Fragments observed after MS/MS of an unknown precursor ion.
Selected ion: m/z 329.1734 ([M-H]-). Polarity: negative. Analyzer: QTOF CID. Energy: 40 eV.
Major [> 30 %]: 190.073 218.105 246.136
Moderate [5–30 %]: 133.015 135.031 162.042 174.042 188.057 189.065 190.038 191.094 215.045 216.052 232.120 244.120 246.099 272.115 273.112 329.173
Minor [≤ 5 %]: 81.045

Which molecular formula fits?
C16H22N6O2
Enter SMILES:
CC(C)(C)n1ncc2c(=O)[nH]c(N3CCN(C4CC4)C(=O)C3)nc21
